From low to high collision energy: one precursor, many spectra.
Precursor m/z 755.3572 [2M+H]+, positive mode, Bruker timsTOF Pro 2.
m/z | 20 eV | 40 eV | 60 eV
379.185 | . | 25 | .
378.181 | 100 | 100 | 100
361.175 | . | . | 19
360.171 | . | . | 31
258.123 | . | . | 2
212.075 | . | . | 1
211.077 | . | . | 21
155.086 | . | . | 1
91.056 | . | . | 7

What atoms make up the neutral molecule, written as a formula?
C22H23N3O3
Annotated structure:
O=C(Nc1cc(C2CCOCC2)[nH]n1)c1cccc(OCc2ccccc2)c1
